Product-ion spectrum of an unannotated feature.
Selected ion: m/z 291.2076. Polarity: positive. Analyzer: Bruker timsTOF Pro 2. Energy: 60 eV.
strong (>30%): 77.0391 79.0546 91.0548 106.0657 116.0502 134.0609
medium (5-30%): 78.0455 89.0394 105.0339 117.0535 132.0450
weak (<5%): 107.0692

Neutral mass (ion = [M+H]+): 291.2076 - 1.0073 = 290.2003 Da.
Note: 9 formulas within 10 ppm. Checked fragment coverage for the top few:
C10H26N8S +0.7 ppm, 8%
C17H26N2O2 +3.1 ppm, 92%
C12H27ClN6 +6.0 ppm, 12%
With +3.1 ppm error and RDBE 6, C17H26N2O2 fits the fragments better than the alternatives.
Interpreting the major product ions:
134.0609 C8H8NO+, loss of C9H19NO
116.0502 C8H6N+, loss of C9H21NO2
106.0657 C7H8N+, loss of C10H19NO2
91.0548 C7H7+, loss of C10H20N2O2
89.0394 C7H5+, loss of C10H22N2O2
79.0546 C6H7+, loss of C11H20N2O2
77.0391 C6H5+, loss of C11H22N2O2; phenyl
Give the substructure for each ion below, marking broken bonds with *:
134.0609 *C(=O)c1ccccc1NC
106.0657 *c1ccccc1NC
79.0546 *c1ccccc1*
77.0391 *c1ccccc1*
The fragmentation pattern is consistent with CNc1ccccc1C(=O)NCC1CCCOC1C(C)C, formula C17H26N2O2.
